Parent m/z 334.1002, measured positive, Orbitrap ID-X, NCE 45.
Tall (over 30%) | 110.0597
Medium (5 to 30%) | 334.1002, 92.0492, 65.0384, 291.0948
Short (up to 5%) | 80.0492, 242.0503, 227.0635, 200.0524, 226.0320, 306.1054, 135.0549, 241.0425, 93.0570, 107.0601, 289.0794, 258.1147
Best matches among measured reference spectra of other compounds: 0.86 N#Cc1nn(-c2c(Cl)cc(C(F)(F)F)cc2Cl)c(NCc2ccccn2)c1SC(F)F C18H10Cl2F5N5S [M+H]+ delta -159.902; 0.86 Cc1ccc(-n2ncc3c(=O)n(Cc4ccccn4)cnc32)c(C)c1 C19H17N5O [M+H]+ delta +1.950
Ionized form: [M+H]+
What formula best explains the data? C19H15N3OS
Which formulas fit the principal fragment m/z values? 242.0503 C13H10N2OS+, 92.0492 C6H6N+, 80.0492 C5H6N+
Which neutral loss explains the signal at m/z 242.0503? C6H6N
Compound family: Thienopyrimidines
Elucidated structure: Cc1ccc(-c2csc3c(=O)n(Cc4ccccn4)cnc23)cc1
Title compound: 7-(4-METHYLPHENYL)-3-[(PYRIDIN-2-YL)METHYL]-3H,4H-THIENO[3,2-D]PYRIMIDIN-4-ONE
